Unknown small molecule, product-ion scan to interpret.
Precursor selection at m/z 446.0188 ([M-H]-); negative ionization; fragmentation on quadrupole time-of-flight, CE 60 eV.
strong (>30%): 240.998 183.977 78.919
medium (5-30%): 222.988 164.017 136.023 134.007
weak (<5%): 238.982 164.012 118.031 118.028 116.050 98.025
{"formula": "C19H18BrN3O3S", "smiles": "Cc1cc(Br)ccc1NC(=O)CNC(=O)CN1C(=O)CSc2ccccc21"}
